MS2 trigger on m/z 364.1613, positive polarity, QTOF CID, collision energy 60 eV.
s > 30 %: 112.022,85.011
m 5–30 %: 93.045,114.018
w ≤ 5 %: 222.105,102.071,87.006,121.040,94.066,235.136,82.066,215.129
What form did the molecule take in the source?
[M+H]+
Composition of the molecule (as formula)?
C17H22FN5OS
Elucidated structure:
Cc1cnc(C(=O)N(C)CC2CC(F)CN2Cc2scnc2C)cn1
